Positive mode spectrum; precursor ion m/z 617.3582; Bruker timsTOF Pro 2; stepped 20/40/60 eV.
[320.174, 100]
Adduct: [2M+Na]+
Neutral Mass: 297.1841
Formula: C18H23N3O
Fragments: 320.174 C18H23N3NaO+
